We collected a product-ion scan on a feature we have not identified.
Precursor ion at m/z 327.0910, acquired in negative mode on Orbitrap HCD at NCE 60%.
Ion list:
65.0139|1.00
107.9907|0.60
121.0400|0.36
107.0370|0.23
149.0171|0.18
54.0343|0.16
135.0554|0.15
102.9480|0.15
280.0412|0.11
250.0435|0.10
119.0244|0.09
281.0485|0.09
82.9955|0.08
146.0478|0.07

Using [M-H]-, the arithmetic 327.0910 + 1.0073 gives 328.0983 Da for M.
34 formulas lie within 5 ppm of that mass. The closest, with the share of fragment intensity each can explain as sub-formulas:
C11H16F4N4OS +0.6 ppm, 92%
C9H13FN10OS +1.3 ppm, 89%
C16H16N4O2S -3.4 ppm, 95%
Selected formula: C16H16N4O2S (error -3.4 ppm, RDBE 11).
Main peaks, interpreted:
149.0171 C7H5N2S-, loss of C9H10N2O2
135.0554 C7H7N2O-, loss of C9H8N2OS
121.0400 C6H5N2O-, loss of C10H10N2OS
65.0139 C3HN2-, loss of C13H14N2O2S
54.0343 C3H4N-, loss of C13H11N3O2S
Pieces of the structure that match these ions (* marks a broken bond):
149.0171 *c1cc(-c2cccs2)[nH]n1
65.0139 *c1cc(*)[nH]n1
The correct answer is N-[(2-METHOXYPYRIDIN-3-YL)METHYL]-N-METHYL-3-(THIOPHEN-2-YL)-1H-PYRAZOLE-5-CARBOXAMIDE, C16H16N4O2S, SMILES COc1ncccc1CN(C)C(=O)c1cc(-c2cccs2)[nH]n1.
Some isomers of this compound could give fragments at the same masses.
